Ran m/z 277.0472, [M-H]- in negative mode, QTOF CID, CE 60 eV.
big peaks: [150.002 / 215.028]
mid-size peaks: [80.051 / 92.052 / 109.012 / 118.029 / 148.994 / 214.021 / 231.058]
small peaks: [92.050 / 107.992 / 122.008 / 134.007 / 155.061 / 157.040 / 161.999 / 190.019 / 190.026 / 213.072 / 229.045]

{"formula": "C13H14N2OS2", "groups": "thioether; thiophene; pyrimidine", "smiles": "CC1CC1c1nc2sc3c(c2c(=O)[nH]1)CCSC3", "name": "5-(2-methylcyclopropyl)-8,11-dithia-4,6-diazatricyclo[7.4.0.0,2,7]trideca-1(9),2(7),5-trien-3-one"}
